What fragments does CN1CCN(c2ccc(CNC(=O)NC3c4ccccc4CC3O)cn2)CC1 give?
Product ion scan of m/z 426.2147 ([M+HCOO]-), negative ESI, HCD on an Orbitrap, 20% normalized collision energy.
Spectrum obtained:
High	44.9977
Mid	130.0656 [C9H8N-] 231.1246 [C12H15N4O-] 362.1985 [C21H24N5O-] 380.2093 [C21H26N5O2-]
Low	148.0762 [C9H10NO-]
